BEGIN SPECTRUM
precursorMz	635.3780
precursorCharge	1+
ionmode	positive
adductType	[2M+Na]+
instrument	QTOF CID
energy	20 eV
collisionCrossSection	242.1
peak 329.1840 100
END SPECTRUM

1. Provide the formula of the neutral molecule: C17H26N2O3
2. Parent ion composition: C34H52N4NaO6+
3. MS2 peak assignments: 329.1840 C17H26N2NaO3+
